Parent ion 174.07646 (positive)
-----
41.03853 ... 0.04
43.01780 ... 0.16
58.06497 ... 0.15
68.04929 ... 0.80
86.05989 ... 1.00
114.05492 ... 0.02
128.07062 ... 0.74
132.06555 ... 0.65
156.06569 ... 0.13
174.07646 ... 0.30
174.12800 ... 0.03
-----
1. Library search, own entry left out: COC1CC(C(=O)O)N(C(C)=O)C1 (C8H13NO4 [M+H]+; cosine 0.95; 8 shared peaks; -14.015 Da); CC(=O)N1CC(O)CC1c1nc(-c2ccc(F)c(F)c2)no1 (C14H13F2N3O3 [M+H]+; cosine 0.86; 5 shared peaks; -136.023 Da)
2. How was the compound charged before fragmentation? [M+H]+
3. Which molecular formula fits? C7H11NO4
4. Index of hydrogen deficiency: 3
5. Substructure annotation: carboxylic acid; amide; alcohol; pyrrolidine
6. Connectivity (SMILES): CC(=O)N1CC(O)CC1C(=O)O
7. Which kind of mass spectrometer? Orbitrap ID-X
8. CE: merged NCE 15/20/60
